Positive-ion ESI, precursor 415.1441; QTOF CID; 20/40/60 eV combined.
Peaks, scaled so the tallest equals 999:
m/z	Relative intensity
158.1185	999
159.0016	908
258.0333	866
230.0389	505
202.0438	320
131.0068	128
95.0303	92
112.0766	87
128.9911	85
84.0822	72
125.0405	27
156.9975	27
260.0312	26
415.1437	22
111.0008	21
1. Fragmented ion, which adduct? [M+H]+
2. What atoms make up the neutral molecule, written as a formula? C19H24ClFN2O5
3. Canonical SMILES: CCOC(=O)C1CCCN(C(=O)CN(C)C(=O)COc2ccc(F)cc2Cl)C1
